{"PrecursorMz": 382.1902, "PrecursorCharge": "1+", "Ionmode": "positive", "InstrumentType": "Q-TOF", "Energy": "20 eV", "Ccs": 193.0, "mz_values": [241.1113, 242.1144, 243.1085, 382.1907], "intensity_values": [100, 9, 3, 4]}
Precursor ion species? [M+H]+
Candidate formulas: C19H28ClN3O3 (+2.6 ppm), C12H22F3N9O2 (-5.1 ppm), C20H23N5O3 (+7.4 ppm), C16H28FNO8 (+7.9 ppm), C18H25F2N5S (+8.0 ppm); 63 CHNOPSFCl formulas within 10 ppm
From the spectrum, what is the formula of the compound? C19H28ClN3O3
Which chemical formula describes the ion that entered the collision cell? C19H29ClN3O3+
What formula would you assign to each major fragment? 241.1113 C12H18ClN2O+
Give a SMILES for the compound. O=C(NCC1CCCOC1)N1CCN(CCOc2ccccc2Cl)CC1
